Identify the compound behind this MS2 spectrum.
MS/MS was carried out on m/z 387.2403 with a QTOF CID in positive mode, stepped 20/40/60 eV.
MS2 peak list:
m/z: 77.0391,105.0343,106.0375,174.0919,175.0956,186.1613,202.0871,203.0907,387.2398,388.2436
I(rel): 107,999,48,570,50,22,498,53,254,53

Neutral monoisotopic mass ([M+H]+): 387.2403 - 1.0073 = 386.2330 Da
Neutral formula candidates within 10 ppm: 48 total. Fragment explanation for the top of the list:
C18H31FN4O4 +0.2 ppm, 96%
C14H30N10OS +1.4 ppm, 94%
C21H30N4O3 +3.2 ppm, 98%
C16H28F2N8O -6.2 ppm, 94%
Fragment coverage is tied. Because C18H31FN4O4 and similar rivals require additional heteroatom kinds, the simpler C21H30N4O3 is chosen (+3.2 ppm; RDBE 9).
Product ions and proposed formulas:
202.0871 C12H12NO2+, loss of C9H19N3O
174.0919 C11H12NO+, loss of C10H19N3O2
105.0343 C7H5O+, loss of C14H26N4O2; benzoyl
77.0391 C6H5+, loss of C15H26N4O3; phenyl
The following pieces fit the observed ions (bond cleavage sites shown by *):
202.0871 *C(=O)C1CCCN1C(=O)c1ccccc1
174.0919 *C1CCCN1C(=O)c1ccccc1
105.0343 *C(=O)c1ccccc1
77.0391 *c1ccccc1
This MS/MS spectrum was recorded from CC(C)NC(=O)CN1CCN(C(=O)C2CCCN2C(=O)c2ccccc2)CC1, which has the formula C21H30N4O3.
